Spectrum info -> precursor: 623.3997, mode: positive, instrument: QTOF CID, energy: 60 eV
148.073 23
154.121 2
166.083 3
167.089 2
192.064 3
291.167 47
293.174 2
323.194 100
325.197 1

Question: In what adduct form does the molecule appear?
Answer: [2M+Na]+
Question: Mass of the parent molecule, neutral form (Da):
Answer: 300.2049
Question: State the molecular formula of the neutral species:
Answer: C15H28N2O4
Question: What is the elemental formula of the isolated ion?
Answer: C30H56N4NaO8+
Question: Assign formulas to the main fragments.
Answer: 323.194 C15H28N2NaO4+, 148.073 C7H11NNaO+
Question: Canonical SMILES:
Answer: CCC(CC)(CNC(=O)N1CCC(C)C(C(=O)O)C1)OC
